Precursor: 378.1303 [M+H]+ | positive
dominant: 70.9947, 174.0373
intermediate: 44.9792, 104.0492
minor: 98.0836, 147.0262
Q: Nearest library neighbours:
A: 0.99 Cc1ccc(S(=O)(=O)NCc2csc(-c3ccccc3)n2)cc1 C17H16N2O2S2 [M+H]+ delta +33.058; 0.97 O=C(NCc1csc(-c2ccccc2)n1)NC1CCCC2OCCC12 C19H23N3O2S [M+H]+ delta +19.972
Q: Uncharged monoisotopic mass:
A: 377.1232
Q: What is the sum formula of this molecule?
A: C18H23N3O2S2
Q: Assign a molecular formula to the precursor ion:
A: C18H24N3O2S2+
Q: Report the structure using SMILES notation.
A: S(=O)(=O)(C1CC1)N1CCCN(Cc2csc(-c3ccccc3)n2)CC1
Q: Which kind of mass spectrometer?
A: Orbitrap ID-X
Q: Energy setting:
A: NCE 60%
